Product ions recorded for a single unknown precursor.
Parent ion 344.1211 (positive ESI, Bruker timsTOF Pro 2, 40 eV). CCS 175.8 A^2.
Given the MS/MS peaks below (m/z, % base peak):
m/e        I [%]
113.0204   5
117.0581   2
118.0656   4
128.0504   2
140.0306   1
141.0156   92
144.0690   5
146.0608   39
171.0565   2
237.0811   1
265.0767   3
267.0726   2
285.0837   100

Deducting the [M+H]+ adduct from the precursor gives 344.1211 - 1.0073 = 343.1138 Da.
My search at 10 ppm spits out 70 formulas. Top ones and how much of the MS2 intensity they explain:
C11H15F2N9S -0.3 ppm, 100%
C13H13N9O3 -0.9 ppm, 100%
C15H16F3N3O3 -1.6 ppm, 100%
C18H15F2N3O2 +1.7 ppm, 100%
NOTE: C18H15F2N3O2 and C13H13N9O3 tie on coverage -> reporting C18H15F2N3O2 (+1.7 ppm, RDBE 12)
Explained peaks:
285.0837 C16H11F2N2O+, loss of C2H5NO
141.0156 C7H3F2O+, loss of C11H13N3O
118.0656 C8H8N+, loss of C10H8F2N2O2
113.0204 C6H3F2+, loss of C12H13N3O2
Taken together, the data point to 2,3-difluoro-N-{1-[(methylcarbamoyl)methyl]-1H-indol-6-yl}benzamide (C18H15F2N3O2; CNC(=O)Cn1ccc2ccc(NC(=O)c3cccc(F)c3F)cc21).
